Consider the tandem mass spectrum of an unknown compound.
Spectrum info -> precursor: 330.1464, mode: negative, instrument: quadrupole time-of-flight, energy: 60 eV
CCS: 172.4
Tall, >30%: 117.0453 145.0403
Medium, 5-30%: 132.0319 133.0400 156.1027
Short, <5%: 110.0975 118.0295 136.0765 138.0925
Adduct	[M-H]-
Precursor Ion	C17H20N3O4-
Fragments	156.1027 C8H14NO2-; 145.0403 C8H5N2O-; 133.0400 C7H5N2O-; 117.0453 C7H5N2-; 110.0975 C7H12N-
Formula	C17H21N3O4
Rdbe	9
Smiles	O=C(O)CCC1CCCCN1C(=O)Cn1c(=O)[nH]c2ccccc21
